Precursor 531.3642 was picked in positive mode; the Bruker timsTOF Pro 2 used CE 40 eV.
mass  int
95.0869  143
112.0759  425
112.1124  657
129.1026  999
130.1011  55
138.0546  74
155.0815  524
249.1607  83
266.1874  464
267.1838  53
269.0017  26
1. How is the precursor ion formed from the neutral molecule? [2M+H]+
2. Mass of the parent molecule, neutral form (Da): 265.1790
3. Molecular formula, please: C14H23N3O2
4. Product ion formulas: 266.1874 C14H24N3O2+; 155.0815 C7H11N2O2+; 129.1026 C6H13N2O+; 112.1124 C7H14N+; 112.0759 C6H10NO+
5. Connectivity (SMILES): NC(=O)C1CCC(NC(=O)NC2CC3CCCC32)C1
6. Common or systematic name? rac-(1R,3S)-3-[({bicyclo[3.2.0]heptan-6-yl}carbamoyl)amino]cyclopentane-1-carboxamide
